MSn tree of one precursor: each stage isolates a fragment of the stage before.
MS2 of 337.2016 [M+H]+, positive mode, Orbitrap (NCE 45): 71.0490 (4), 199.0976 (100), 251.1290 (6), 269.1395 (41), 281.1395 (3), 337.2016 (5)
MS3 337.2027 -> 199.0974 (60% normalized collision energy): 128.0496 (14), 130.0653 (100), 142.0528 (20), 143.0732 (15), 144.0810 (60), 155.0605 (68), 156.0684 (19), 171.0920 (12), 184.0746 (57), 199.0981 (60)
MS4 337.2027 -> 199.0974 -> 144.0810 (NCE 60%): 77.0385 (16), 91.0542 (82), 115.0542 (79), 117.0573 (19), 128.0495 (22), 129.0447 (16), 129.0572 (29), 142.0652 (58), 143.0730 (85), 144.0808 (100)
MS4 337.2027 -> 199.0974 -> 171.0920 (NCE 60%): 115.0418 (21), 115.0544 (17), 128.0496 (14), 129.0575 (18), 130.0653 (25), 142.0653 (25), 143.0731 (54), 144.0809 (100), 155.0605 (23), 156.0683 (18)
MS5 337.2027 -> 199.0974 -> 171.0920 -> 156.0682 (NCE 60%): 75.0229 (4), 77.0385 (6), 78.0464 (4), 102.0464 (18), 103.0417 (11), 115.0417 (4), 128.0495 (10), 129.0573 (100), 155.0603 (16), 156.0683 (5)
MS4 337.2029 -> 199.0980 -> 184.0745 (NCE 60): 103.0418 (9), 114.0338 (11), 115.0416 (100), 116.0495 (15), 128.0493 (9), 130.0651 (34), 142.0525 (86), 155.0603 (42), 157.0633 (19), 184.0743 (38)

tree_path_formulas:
C20H25N4O+ -(C9H14O)-> C11H11N4+ -(CHN3)-> C10H10N+
C20H25N4O+ -(C9H14O)-> C11H11N4+ -(N2)-> C11H11N2+ -(CH3)-> C10H8N2+
C20H25N4O+ -(C9H14O)-> C11H11N4+ -(CH3)-> C10H8N4+
MolecularFormula:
C20H24N4O
What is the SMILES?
CCCc1nc(-c2cc3ccc(C)cc3nc2NC2CCCC2)no1
